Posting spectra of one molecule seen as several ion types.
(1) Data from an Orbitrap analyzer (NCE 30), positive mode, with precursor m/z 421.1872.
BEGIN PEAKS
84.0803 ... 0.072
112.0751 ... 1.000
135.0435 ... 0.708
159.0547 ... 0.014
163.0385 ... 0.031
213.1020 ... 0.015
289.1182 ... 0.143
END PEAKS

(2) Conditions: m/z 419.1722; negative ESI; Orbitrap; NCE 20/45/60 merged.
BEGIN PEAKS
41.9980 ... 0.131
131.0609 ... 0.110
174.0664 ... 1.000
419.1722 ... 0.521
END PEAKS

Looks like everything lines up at 420.1799 from 421.1872 as [M+H]+, 420.1795 from 419.1722 as [M-H]- neutral.
State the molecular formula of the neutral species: C23H24N4O4. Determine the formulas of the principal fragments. from the [M+H]+ precursor, 163.0385 C9H7O3+, 135.0435 C8H7O2+, 112.0751 C6H10NO+, 84.0803 C5H10N+. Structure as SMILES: Cc1ccccc1-c1noc(N2CCC(C(=O)NCc3ccc4c(c3)OCO4)CC2)n1. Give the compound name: N-[(2H-1,3-BENZODIOXOL-5-YL)METHYL]-1-[3-(2-METHYLPHENYL)-1,2,4-OXADIAZOL-5-YL]PIPERIDINE-4-CARBOXAMIDE.
